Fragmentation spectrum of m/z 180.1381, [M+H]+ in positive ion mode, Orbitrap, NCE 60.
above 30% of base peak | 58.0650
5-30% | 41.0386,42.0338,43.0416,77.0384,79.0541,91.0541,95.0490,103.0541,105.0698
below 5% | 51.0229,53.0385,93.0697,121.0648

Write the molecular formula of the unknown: C11H17NO
Putative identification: Mexiletine
SMILES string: Cc1cccc(C)c1OCC(C)N
